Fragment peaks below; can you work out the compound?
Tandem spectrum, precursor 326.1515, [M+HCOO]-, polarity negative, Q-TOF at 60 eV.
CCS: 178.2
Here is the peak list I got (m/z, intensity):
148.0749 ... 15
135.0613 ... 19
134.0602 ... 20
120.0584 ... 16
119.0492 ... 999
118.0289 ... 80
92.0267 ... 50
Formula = C17H19N3O
Smiles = CC(c1cccc(O)c1)N(C)Cc1cn2ccccc2n1
